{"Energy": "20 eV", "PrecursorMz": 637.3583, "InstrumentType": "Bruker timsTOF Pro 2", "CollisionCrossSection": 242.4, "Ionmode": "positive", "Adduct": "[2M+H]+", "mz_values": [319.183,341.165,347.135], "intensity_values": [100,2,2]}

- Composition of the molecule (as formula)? C18H23FN2O2
